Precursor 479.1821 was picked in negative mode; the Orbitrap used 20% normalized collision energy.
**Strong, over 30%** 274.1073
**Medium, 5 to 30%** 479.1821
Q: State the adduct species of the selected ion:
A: [M-H]-
Q: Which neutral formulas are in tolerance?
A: C26H28N2O7 (-0.6 ppm), C17H37ClN2O9S (-3.0 ppm), C27H24N6O3 (-3.4 ppm), C15H38ClN6O3PS2 (+4.3 ppm); 149 CHNOPSFCl formulas within 5 ppm
Q: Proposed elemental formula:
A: C26H28N2O7
Q: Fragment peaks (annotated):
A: 274.1073 C15H16NO4-
Q: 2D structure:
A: CC(=O)N1CCC2(CC1)CC(=O)c1ccc(OCC(=O)NC(Cc3ccccc3)C(=O)O)cc1O2
